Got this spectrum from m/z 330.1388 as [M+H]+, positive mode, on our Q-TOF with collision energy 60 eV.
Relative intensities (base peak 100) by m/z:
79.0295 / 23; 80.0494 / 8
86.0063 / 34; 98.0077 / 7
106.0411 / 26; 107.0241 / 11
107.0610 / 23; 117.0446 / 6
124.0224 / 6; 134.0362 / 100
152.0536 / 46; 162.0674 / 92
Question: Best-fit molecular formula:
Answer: C16H19N5OS
Question: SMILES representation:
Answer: C1(c2ncc(NC(=O)NC3(c4nccs4)CCCC3)cn2)CC1
